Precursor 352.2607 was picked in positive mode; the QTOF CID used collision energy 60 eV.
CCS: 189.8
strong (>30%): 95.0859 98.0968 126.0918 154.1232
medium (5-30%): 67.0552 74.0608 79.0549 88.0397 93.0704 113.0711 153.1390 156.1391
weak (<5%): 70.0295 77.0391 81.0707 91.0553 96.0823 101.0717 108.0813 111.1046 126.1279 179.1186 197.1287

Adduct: [M+H]+. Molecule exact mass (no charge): 351.2522. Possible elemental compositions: C17H38NO4P (-1.2 ppm), C19H33N3O3 (+3.5 ppm), C13H34N7O2P (+6.4 ppm), C14H31F2N7O (-6.8 ppm); 16 CHNOPSFCl formulas within 10 ppm. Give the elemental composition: C19H33N3O3. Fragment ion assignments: 156.1391 C9H18NO+; 154.1232 C9H16NO+; 126.0918 C7H12NO+; 113.0711 C5H9N2O+; 98.0968 C6H12N+; 95.0859 C7H11+; 93.0704 C7H9+; 67.0552 C5H7+. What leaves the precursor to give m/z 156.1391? C10H16N2O2. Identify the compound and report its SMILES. O=C1CCCCCN1CCCNC(=O)N1CCOCC2(CCCC2)C1.
